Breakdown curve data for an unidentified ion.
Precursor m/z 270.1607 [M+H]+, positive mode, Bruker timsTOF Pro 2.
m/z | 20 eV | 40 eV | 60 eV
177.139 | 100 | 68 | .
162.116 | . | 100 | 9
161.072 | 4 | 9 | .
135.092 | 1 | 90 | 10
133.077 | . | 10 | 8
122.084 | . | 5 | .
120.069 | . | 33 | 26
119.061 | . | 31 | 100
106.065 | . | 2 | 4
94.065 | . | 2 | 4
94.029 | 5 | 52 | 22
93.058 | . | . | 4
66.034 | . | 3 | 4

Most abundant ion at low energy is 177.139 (C11H17N2+); at high energy it is 119.061 (C7H7N2+).
Fragments: 177.139 C11H17N2+, 162.116 C10H14N2+, 135.092 C8H11N2+, 120.069 C7H8N2+, 119.061 C7H7N2+, 94.029 C5H4NO+
Formula: C16H19N3O
Smiles: CC1CN(C)c2ccccc2N(C(=O)c2ccc[nH]2)C1
Name: 1,3-dimethyl-5-(1H-pyrrole-2-carbonyl)-2,3,4,5-tetrahydro-1H-1,5-benzodiazepine
